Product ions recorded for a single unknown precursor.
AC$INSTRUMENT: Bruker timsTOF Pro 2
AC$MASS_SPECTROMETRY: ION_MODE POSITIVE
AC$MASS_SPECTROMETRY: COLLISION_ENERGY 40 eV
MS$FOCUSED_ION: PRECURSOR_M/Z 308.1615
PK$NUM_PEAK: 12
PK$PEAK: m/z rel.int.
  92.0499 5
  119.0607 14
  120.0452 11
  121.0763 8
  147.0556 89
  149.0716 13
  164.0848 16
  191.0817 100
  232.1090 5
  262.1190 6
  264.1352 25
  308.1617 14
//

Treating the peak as [M+H]+ leaves a neutral of 308.1615 - 1.0073 = 307.1542 Da.
23 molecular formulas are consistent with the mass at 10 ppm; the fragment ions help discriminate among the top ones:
C15H21N3O4 +3.3 ppm, 91%
C13H18FN7O -4.8 ppm, 44%
C9H22N7O3P +6.7 ppm, 55%
C15H22ClN5 -7.0 ppm, 18%
C16H22FN3S +7.7 ppm, 20%
The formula C15H21N3O4 best accounts for the observed fragments, at +3.3 ppm and RDBE 7.
Interpretation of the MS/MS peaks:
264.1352 C13H18N3O3+, loss of C2H4O
191.0817 C10H11N2O2+, loss of C5H11NO2
149.0716 C8H9N2O+, loss of C7H13NO3
147.0556 C8H7N2O+, loss of C7H15NO3
119.0607 C7H7N2+, loss of C8H15NO4
Explained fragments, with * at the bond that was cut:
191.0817 *C(=O)c1ccc(N2CCOCC2)nc1
149.0716 *CCNC(=O)c1ccc(*)nc1
147.0556 *CCNC(=O)c1ccc(*)nc1
All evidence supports C15H21N3O4 with the connectivity COC(=O)CCCNC(=O)c1ccc(N2CCOCC2)nc1.
